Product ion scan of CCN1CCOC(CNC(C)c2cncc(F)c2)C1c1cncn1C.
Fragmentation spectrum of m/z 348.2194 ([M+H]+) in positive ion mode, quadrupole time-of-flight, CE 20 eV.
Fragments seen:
83.060 10 C4H7N2+
114.092 23 C6H12NO+
125.071 5 C6H9N2O+
126.092 10 C7H12NO+
153.083 9 C8H10FN2+
196.145 64 C10H18N3O+
348.220 100 C18H27FN5O+
Collision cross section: 178.2
